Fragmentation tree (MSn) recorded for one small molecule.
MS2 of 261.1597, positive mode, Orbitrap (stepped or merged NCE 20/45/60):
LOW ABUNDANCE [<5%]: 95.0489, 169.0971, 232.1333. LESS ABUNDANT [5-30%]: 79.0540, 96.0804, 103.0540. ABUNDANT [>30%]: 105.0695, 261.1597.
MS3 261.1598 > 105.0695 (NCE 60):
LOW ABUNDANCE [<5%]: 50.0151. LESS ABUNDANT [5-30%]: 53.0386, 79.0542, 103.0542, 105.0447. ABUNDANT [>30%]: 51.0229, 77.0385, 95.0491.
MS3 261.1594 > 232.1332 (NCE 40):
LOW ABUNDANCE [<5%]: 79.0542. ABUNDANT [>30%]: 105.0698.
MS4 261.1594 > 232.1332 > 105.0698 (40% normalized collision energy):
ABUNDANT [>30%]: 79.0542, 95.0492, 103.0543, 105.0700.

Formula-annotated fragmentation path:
C15H21N2O2+ -(C7H12N2O2)-> C8H9+
C15H21N2O2+ -(CH3N)-> C14H18NO2+ -(C6H9NO2)-> C8H9+
Adduct	[M+H]+
Formula	C15H20N2O2
Smiles	O=C1NCC2(CCN(CCc3ccccc3)CC2)O1
Name	fenspiride
